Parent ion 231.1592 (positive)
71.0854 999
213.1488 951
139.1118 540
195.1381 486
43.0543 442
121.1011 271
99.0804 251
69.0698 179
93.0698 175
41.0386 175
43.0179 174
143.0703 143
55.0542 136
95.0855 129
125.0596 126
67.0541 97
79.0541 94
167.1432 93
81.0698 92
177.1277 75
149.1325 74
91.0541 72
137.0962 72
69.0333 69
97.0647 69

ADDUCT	[M+H]+
FORMULA	C12H22O4
FRAGMENTS	213.1488 C12H21O3+; 195.1381 C12H19O2+; 139.1118 C9H15O+; 121.1011 C9H13+; 99.0804 C6H11O+; 71.0854 C5H11+; 69.0698 C5H9+; 43.0543 C3H7+
NEUTRAL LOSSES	H2O (water) to 213.1488; H4O2 (two waters) to 195.1381
SMILES	CCC(O)C(C)C1CCC(C(C)C(=O)O)O1
INSTRUMENT	Orbitrap ID-X, MSn scans merged into one pseudo-MS2
COLLISION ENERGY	stepped or merged NCE 15/20/40/60
